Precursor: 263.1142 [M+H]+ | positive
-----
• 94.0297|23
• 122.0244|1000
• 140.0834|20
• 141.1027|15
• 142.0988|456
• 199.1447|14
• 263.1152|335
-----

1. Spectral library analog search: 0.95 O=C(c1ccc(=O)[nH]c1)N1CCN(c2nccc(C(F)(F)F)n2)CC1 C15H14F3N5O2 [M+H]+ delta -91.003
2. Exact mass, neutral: 262.1066
3. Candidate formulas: C12H14N4O3 (+1.3 ppm), C12H22O2S2 (+3.1 ppm), C7H15ClN8O (+4.5 ppm); 16 CHNOPSFCl formulas within 10 ppm
4. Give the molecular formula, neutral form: C12H14N4O3
5. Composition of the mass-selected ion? C12H15N4O3+
6. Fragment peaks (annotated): 142.0988 C6H12N3O+, 122.0244 C6H4NO2+
7. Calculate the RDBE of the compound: 8
8. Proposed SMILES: O=C(c1ccc(=O)[nH]c1)N1CCN2C(=O)NCC2C1
9. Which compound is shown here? 7-(6-hydroxypyridine-3-carbonyl)-octahydroimidazo[1,5-a]pyrazin-3-one
10. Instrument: Bruker timsTOF Pro 2
11. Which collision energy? 20 eV
12. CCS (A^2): 160.2
